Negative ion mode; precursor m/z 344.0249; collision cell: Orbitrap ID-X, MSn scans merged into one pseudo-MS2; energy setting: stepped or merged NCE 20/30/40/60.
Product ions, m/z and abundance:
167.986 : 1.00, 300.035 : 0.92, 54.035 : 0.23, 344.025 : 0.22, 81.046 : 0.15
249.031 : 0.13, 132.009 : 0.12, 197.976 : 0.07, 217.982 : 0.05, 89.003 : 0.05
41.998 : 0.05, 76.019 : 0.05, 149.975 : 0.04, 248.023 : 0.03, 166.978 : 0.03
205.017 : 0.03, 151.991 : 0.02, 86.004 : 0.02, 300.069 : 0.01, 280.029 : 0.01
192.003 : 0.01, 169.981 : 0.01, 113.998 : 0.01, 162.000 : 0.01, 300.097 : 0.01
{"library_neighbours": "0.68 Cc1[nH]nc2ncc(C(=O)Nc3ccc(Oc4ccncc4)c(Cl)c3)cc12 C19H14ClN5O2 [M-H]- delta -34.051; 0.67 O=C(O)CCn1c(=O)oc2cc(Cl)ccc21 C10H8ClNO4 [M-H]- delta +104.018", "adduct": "[M-H]-", "formula": "C13H10ClF2N3O4", "precursor_ion": "C13H9ClF2N3O4-", "neutral_losses": "CO2 (carbon dioxide) to 300.035", "groups": "carboxylic acid, amide, benzene ring, pyrazole, aryl chloride", "smiles": "c1cc(NC(=O)c2c(C(=O)O)cnn2C)cc(Cl)c1OC(F)F"}
